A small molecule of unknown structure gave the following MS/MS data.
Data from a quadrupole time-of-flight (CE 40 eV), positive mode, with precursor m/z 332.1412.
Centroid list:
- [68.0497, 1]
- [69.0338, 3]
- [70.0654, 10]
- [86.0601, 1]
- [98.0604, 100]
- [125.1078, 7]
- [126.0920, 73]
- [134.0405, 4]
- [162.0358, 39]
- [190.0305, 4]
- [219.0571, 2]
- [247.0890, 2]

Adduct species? [M+H]+
Elemental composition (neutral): C17H18FN3O3
In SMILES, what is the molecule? O=C(NCCCN1CCCC1=O)c1cc(-c2cccc(F)c2)no1
